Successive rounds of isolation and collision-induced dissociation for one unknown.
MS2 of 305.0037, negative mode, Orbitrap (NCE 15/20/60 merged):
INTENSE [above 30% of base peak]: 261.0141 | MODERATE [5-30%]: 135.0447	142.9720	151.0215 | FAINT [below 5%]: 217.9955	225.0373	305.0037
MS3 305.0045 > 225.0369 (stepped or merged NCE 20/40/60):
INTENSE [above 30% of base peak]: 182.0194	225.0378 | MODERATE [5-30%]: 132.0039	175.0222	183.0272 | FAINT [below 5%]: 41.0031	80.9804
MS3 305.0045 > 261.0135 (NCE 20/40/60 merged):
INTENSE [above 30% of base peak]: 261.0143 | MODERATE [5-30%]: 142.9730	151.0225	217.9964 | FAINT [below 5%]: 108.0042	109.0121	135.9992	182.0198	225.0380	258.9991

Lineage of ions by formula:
C15H10ClO3S- -(CHClO2)-> C14H9OS-
C15H10ClO3S- -(CO2)-> C14H10ClOS-
Adduct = [M-H]-
Formula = C15H11ClO3S
Name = 2-[(4-acetylphenyl)sulfanyl]-5-chlorobenzoic acid
Smiles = CC(=O)c1ccc(Sc2ccc(Cl)cc2C(=O)O)cc1
